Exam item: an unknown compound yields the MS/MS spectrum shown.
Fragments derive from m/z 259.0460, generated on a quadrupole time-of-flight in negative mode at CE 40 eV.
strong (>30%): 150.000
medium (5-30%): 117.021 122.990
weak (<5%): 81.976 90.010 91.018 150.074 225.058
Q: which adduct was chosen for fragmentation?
[M-H]-
Molecule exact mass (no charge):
260.0532
Report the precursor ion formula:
C12H8FN4S-
Propose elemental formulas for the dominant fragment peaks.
150.000 C5H2N4S-; 117.021 C5HN4-
The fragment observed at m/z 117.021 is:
C5HN4-
Lost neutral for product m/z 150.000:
C7H6F
What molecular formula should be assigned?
C12H9FN4S
Index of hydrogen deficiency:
10
Functional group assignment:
thioether; benzene ring; imidazole; pyrimidine; aryl fluoride
Annotated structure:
c1cc(F)cc(CSc2ncnc3[nH]cnc23)c1
What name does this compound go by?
6-{[(3-fluorophenyl)methyl]sulfanyl}-9H-purine
